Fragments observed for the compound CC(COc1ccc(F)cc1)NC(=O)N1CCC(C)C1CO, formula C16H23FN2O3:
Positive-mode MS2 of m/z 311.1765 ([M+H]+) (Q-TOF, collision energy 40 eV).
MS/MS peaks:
>30%:
98.097 116.108
5-30%:
81.071 96.082 99.082 125.041 142.088 153.072
Ion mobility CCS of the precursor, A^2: 175.8
